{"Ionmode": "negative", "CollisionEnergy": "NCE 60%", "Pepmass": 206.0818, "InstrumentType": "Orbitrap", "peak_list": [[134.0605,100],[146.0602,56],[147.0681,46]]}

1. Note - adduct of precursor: [M-H]-
2. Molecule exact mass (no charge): 207.0895
3. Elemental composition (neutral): C11H13NO3
4. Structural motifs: carboxylic acid, pyridine
5. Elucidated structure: Cn1cc(C(=O)O)c2c(c1=O)CCCC2
6. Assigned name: 2-methyl-1-oxo-1,2,5,6,7,8-hexahydroisoquinoline-4-carboxylic acid
